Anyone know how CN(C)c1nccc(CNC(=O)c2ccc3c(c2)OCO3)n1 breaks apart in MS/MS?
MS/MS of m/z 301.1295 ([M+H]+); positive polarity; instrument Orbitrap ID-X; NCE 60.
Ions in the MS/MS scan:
m/z (Th) | rel_int
:--- | :---
149.0232 | 100
152.1055 | 38
121.0281 | 24
137.0820 | 10
65.0383 | 9
151.0977 | 2
139.0389 | 2
240.0770 | 2
